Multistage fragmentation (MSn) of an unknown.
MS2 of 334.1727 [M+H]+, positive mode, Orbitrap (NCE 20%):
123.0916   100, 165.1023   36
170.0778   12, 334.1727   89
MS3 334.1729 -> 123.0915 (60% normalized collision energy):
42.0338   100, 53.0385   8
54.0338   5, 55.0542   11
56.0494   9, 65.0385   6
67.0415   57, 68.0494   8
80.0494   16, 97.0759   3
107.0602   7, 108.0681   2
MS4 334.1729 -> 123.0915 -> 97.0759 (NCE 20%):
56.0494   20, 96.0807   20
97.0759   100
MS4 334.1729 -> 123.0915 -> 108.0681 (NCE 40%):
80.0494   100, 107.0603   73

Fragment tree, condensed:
C18H22F2N3O+ -(C11H11F2NO)-> C7H11N2+ -(C2H2)-> C5H9N2+
C18H22F2N3O+ -(C11H11F2NO)-> C7H11N2+ -(CH3)-> C6H8N2+
Q: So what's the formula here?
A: C18H21F2N3O
Q: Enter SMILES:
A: Cc1[nH]nc(C)c1C(C)CC(=O)N1CCc2c(F)ccc(F)c2C1
